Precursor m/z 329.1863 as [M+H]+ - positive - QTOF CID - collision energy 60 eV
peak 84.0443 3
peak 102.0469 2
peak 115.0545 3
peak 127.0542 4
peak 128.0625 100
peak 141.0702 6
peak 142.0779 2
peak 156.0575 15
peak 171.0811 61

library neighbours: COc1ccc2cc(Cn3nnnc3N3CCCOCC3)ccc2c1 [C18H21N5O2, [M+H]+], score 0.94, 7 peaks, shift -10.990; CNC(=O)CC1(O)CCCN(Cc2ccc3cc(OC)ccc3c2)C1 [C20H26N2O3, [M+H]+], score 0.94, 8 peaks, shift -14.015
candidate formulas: C10H26FN6O3P (+0.7 ppm), C19H24N2O3 (+1.0 ppm), C14H24F4N2O2 (+5.0 ppm), C12H29N2O6P (+8.2 ppm), C15H20N8O (+9.2 ppm); 37 CHNOPSFCl formulas within 10 ppm
formula: C19H24N2O3
fragments: 171.0811 C12H11O+; 156.0575 C11H8O+; 141.0702 C11H9+; 128.0625 C10H8+; 127.0542 C10H7+
groups: methoxy, urea, benzene ring, morpholine
smiles: C1(C)CN(C(=O)NCc2ccc3cc(OC)ccc3c2)CC(C)O1
